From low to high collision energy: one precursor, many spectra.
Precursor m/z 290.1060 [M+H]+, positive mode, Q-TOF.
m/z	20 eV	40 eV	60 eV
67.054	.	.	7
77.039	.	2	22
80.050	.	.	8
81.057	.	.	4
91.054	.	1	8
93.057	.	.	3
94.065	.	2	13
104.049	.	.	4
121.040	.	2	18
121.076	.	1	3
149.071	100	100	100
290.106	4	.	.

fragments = 149.071 C8H9N2O+, 121.040 C6H5N2O+, 77.039 C6H5+
formula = C15H16ClN3O
smiles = Cc1ccc(NC(=O)c2[nH]nc3c2CCCC3)cc1Cl
